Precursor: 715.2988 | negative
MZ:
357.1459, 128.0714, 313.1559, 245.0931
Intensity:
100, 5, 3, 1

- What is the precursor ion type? [2M-H]-
- If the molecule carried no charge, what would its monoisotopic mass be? 358.1529
- Composition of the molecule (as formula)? C19H22N2O5
- Major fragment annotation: 357.1459 C19H21N2O5-; 313.1559 C18H21N2O3-; 128.0714 C6H10NO2-
- Suggested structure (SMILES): COc1ccc(-c2cnc(CCC(=O)N3CCC(C)(C(=O)O)C3)o2)cc1
- Instrument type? Bruker timsTOF Pro 2
- CE: 40 eV
- Collision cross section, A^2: 252.3
